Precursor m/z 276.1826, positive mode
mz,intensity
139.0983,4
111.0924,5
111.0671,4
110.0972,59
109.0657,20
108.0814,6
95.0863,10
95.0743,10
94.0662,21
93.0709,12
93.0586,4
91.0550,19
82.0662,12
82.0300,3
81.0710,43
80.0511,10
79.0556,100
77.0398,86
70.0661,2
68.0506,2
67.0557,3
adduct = [M+H]+
formula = C14H21N5O
fragments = 110.0972 C7H12N+, 94.0662 C6H8N+, 81.0710 C6H9+, 79.0556 C6H7+, 77.0398 C6H5+
smiles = n1cc2n(n1)CCCN(C(=O)C1NCC13CCCC3)C2
instrument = Bruker timsTOF Pro 2
collision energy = 60 eV
ccs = 168.2
